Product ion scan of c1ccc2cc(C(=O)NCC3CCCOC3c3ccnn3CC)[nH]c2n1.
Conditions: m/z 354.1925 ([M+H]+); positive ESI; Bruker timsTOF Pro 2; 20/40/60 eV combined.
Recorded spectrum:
+++ [above 30% of base peak]: 145.040 181.134 193.134 354.193 | ++ [5-30%]: 109.077 117.045 135.092 174.067 | + [below 5%]: 81.046 90.034 97.065 149.108
CCS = 184.0
